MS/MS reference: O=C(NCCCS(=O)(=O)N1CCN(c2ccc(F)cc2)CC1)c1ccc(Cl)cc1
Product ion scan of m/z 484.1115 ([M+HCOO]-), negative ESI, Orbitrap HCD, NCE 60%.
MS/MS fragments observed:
weak: 179.0981 [C10H12FN2-] 67.0296 | medium: 243.0597 63.9618 [O2S-] 44.9976 | strong: 154.0056 64.9696 [HO2S-]
